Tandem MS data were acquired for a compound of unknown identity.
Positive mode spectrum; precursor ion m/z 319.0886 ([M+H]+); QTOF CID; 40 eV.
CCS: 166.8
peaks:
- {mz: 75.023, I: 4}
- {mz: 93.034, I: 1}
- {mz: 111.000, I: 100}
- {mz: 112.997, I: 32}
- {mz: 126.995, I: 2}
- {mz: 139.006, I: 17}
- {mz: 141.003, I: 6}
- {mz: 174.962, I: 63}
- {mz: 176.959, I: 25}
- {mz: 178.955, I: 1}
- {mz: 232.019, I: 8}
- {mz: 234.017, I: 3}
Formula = C13H19ClN2O3S
Smiles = CCN(CC(=O)NC(C)C)S(=O)(=O)c1ccccc1Cl
